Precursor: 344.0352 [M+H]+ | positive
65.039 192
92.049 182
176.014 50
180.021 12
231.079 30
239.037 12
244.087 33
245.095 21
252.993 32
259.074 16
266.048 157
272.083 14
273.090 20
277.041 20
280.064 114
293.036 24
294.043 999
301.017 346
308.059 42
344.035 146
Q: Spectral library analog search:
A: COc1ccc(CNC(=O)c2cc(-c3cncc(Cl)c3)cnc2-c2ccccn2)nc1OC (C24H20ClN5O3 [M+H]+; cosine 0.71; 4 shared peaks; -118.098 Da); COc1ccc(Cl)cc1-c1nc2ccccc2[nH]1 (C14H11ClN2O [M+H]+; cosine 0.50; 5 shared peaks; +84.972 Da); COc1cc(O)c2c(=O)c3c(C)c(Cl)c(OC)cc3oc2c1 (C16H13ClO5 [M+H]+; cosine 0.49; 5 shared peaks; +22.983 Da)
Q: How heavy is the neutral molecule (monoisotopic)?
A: 343.0279
Q: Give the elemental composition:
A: C17H11Cl2N3O
Q: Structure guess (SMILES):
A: Cn1c(=O)c(-c2nc3ccccc3[nH]2)c(Cl)c2cc(Cl)ccc21
Q: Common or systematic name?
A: 3-(1H-benzimidazol-2-yl)-4,6-dichloro-1-methyl-2(1H)-quinolinone
Q: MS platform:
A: Orbitrap ID-X
Q: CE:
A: 75% (normalized)
